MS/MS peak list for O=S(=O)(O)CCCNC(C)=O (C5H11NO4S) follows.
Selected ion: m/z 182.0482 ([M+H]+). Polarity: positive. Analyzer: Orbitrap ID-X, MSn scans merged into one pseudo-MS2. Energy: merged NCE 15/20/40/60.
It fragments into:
peak_mz = [41.039, 43.018, 58.065, 59.049, 123.011, 140.037, 182.048]
I = [25, 8, 2, 9, 66, 100, 11]
ion = ["C3H5+", "C2H3O+", "C3H8N+", "", "C3H7O3S+", "C3H10NO3S+", "C5H12NO4S+"]
